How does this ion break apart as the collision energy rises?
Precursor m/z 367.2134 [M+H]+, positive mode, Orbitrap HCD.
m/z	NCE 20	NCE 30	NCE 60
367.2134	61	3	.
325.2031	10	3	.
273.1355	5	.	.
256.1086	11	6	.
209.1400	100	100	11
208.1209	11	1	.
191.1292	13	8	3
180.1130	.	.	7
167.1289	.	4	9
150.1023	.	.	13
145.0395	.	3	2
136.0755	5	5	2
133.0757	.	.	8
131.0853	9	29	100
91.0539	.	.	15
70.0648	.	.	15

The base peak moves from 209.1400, C10H17N4O+, at the lowest energy to 131.0853, C10H11+, at the highest.
Fragmentation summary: 256.1086 C14H14N3O2+; 209.1400 C10H17N4O+; 191.1292 C10H15N4+; 150.1023 C8H12N3+; 131.0853 C10H11+; 91.0539 C7H7+; 70.0648 C4H8N+
Top-ranked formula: C21H26N4O2
Structure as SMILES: CC(=O)Nc1cn[nH]c1C1CCCN(C(=O)C2CCCc3ccccc32)C1
